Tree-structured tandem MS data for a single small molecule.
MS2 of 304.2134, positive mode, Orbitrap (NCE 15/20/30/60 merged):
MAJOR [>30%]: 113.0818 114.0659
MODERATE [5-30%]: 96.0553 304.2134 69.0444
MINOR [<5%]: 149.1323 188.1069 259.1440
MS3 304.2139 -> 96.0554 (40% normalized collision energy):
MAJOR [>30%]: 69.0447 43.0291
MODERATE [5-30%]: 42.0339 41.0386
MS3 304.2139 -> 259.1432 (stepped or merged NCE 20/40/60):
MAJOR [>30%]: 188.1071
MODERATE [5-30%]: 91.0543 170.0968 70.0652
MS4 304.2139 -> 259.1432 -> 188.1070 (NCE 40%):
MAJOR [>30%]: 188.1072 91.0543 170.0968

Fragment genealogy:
C16H26N5O+ -(C12H20N2O)-> C4H6N3+
C16H26N5O+ -(C3H9)-> C13H17N5O+ -(CH3N4)-> C12H14NO+
Adduct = [M+H]+
Formula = C16H25N5O
Name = 1-[(adamantan-2-yl)methyl]-3-[(1-methyl-1H-1,2,4-triazol-3-yl)methyl]urea
Smiles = Cn1cnc(CNC(=O)NCC2C3CC4CC(C3)CC2C4)n1
